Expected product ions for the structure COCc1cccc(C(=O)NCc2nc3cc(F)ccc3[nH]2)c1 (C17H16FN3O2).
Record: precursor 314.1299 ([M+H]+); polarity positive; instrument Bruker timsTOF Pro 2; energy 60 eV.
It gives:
77.039 (6) [C6H5+]
89.039 (100) [C7H5+]
91.054 (13) [C7H7+]
95.029 (3)
119.050 (3) [C8H7O+]
121.065 (8) [C8H9O+]
122.040 (5)
Collision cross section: 180.1
